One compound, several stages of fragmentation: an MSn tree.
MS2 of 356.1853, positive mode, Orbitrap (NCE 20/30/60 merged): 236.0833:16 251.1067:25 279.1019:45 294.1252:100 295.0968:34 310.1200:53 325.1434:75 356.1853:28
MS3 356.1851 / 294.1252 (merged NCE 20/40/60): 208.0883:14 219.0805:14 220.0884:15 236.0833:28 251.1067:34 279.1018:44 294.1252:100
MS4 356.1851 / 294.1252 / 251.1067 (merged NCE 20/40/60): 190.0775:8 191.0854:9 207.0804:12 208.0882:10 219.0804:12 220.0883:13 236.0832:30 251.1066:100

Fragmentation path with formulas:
C21H26NO4+, minus C2H8NO gives C19H18O3+, minus C2H3O gives C17H15O2+
Question: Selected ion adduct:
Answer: [M+H]+
Question: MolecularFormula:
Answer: C21H25NO4
Question: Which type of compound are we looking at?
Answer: Alkaloids and derivatives > Aporphines
Question: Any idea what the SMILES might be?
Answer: COc1cc2c(cc1OC)-c1c(OC)c(OC)cc3c1C(C2)N(C)CC3
Question: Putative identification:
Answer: Glaucine
Question: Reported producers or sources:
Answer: Glaucium flavum, Berberis integerrima and 45 more
